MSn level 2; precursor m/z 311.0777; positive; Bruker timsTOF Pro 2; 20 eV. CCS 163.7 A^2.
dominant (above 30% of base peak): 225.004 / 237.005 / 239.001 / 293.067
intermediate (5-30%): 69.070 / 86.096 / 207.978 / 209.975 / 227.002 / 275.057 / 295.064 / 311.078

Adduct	[M+H]+
Formula	C12H14ClF3N2O2
Smiles	CC(C)C(O)CNC(=O)c1ncc(C(F)(F)F)cc1Cl
Name	3-chloro-N-(2-hydroxy-3-methylbutyl)-5-(trifluoromethyl)pyridine-2-carboxamide
